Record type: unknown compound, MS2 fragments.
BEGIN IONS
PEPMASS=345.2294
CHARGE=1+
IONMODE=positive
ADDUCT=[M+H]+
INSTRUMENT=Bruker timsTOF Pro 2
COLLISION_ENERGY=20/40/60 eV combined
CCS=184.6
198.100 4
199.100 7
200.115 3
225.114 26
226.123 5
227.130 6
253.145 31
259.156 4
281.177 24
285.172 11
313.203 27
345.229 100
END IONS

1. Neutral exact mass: 344.2212
2. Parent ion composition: C19H29N4O2+
3. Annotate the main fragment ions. 313.203 C18H25N4O+, 285.172 C16H21N4O+, 281.177 C17H21N4+, 259.156 C14H19N4O+, 253.145 C15H17N4+, 227.130 C13H15N4+, 225.114 C13H13N4+, 199.100 C11H11N4+
4. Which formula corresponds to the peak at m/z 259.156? C14H19N4O+
5. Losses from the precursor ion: CH4O (methanol) to 313.203
6. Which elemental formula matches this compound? C19H28N4O2
7. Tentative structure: COC1CCCN(c2nc(C)cc(N3CCCC(OC)C3)c2C#N)C1
